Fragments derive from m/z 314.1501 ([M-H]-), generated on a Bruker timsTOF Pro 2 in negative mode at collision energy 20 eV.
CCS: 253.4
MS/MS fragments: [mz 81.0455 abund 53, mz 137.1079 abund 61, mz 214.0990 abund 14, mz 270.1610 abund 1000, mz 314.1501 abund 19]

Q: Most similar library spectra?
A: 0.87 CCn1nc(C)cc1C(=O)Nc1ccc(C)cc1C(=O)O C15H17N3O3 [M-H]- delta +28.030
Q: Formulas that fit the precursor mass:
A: C15H23F2N3S (-2.2 ppm), C17H21N3O3 (-2.9 ppm), C12H24F3N3OS (-5.8 ppm), C8H17F4N9 (+9.7 ppm); 32 CHNOPSFCl formulas within 10 ppm
Q: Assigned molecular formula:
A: C17H21N3O3
Q: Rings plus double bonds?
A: 9
Q: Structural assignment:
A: Cc1c(C(=O)Nc2ccccc2CC(=O)O)cnn1C(C)(C)C
